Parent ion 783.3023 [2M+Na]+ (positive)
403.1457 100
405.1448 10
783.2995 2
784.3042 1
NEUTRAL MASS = 380.1558
FORMULA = C22H24N2O2S
PRECURSOR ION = C44H48N4NaO4S2+
INSTRUMENT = Bruker timsTOF Pro 2
COLLISION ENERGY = stepped 20/40/60 eV
CCS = 272.9
